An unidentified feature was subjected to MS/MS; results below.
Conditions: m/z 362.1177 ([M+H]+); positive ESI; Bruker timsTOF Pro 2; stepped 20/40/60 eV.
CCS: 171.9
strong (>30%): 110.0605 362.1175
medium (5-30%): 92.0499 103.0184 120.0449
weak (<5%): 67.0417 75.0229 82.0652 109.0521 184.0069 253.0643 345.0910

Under [M+H]+, neutral M equals 362.1177 - 1.0073 = 361.1104 Da.
Of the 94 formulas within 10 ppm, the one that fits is C17H19N3O4S (+2.2 ppm, RDBE 10).
The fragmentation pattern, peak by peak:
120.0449 C7H6NO+, loss of C10H14N2O3S
110.0605 C6H8NO+, loss of C11H12N2O3S
103.0184 C7H3O+, loss of C10H17N3O3S
92.0499 C6H6N+, loss of C11H14N2O4S
75.0229 C6H3+, loss of C11H17N3O4S
Fragment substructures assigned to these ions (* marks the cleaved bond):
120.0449 *c1cccc(C(N)=O)c1
110.0605 *Oc1cccnc1C
103.0184 *C(=O)c1cccc(*)c1
92.0499 *c1cccnc1C
We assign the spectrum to 3-({3-[(2-methylpyridin-3-yl)oxy]pyrrolidin-1-yl}sulfonyl)benzamide, formula C17H19N3O4S, SMILES Cc1ncccc1OC1CCN(S(=O)(=O)c2cccc(C(N)=O)c2)C1.
